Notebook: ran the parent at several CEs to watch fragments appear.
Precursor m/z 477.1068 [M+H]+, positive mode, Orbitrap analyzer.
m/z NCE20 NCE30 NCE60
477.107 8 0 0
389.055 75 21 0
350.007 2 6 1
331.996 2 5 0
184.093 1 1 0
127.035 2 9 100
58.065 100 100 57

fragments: 389.055 C14H15F2N4O3S2+, 58.065 C3H8N+
formula: C18H22F2N4O5S2
smiles: C(O)(CO)C(C)Oc1cc(NS(=O)(=O)N2CCC2)nc(SCc2cccc(F)c2F)n1
